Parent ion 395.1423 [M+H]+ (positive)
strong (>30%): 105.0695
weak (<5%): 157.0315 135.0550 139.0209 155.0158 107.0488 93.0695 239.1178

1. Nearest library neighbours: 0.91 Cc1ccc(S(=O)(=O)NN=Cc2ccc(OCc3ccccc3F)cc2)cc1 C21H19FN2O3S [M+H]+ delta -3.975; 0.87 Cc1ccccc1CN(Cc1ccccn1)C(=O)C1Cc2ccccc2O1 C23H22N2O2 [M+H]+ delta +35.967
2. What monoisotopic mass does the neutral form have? 394.1351
3. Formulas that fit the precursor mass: C22H22N2O3S (-0.2 ppm), C14H26N4O5S2 (+1.4 ppm), C17H25F2O6P (-1.7 ppm), C15H16F6N6 (+2.4 ppm); 74 CHNOPSFCl formulas within 5 ppm
4. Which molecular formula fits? C22H22N2O3S
5. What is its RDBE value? 13
6. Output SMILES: c1ccc(OCc2ccc(C)cc2)cc1C=NNS(=O)(=O)c1ccc(C)cc1
7. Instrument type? Orbitrap ID-X
8. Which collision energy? NCE 30
